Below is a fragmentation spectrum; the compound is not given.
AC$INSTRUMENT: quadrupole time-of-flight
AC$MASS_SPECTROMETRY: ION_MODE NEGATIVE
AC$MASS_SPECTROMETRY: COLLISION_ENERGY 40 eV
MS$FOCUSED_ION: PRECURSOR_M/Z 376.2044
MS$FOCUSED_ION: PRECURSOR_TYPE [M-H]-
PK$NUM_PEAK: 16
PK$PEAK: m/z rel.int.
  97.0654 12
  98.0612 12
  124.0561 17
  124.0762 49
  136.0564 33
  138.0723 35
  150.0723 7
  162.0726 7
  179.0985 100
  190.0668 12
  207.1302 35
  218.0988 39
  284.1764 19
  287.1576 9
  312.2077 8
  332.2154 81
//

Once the [M-H]- adduct is accounted for, M = 376.2044 + 1.0073 = 377.2117 Da.
Taking C20H28FN3O3 from the 43 candidates at 10 ppm (+0.5 ppm error, RDBE 8).
Main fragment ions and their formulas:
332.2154 C19H27FN3O-, loss of carbon dioxide (CO2)
284.1764 C17H22N3O-, loss of C3H5FO2
218.0988 C13H13FNO-, loss of C7H14N2O2
207.1302 C12H16FN2-, loss of C8H11NO3
179.0985 C10H12FN2-, loss of C10H15NO3
138.0723 C8H9FN-, loss of C12H18N2O3
136.0564 C8H7FN-, loss of C12H20N2O3
124.0762 C7H10NO-, loss of C13H17FN2O2
124.0561 C7H7FN-, loss of C13H20N2O3
Likely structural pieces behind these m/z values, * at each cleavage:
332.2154 *C1(C(=O)NC(C)c2cc(F)ccc2N2CCN(CC)CC2)CCC1
218.0988 *c1ccc(F)cc1C(C)NC(=O)C1(*)CCC1
207.1302 *c1cc(F)ccc1N1CCN(CC)CC1
179.0985 *c1cc(F)ccc1N1CCN(*)CC1
Identified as 1-({1-[2-(4-ethylpiperazin-1-yl)-5-fluorophenyl]ethyl}carbamoyl)cyclobutane-1-carboxylic acid (C20H28FN3O3); SMILES: CCN1CCN(c2ccc(F)cc2C(C)NC(=O)C2(C(=O)O)CCC2)CC1
